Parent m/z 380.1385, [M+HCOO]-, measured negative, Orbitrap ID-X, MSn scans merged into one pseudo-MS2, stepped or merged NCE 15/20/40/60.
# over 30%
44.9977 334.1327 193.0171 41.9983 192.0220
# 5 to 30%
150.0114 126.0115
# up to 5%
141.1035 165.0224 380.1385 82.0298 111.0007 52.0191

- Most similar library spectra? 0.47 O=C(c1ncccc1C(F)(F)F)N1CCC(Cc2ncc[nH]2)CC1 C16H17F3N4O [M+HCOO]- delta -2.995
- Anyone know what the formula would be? C17H22ClN3O2
- Fragment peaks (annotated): 334.1327 C17H21ClN3O2-, 193.0171 C9H6ClN2O-, 192.0220 C10H7ClNO-, 150.0114 C8H5ClN-, 41.9983 CNO-
- What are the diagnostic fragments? 41.9983 = cyanate
- Proposed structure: CC1CCCN(C(=O)NC2CC(=O)N(c3ccc(Cl)cc3)C2)C1
